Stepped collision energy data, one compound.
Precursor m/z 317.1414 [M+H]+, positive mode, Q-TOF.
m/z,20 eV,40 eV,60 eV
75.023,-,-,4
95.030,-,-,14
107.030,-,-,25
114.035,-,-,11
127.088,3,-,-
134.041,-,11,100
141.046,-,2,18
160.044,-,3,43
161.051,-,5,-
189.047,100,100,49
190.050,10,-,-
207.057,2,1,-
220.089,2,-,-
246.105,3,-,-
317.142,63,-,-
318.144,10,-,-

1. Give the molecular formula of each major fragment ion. 189.047 C10H6FN2O+, 160.044 C9H5FN2+, 95.030 C6H4F+
2. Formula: C16H17FN4O2
3. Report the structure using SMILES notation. CN1CCC(N(C)C(=O)c2ccn(-c3ccc(F)cc3)n2)C1=O
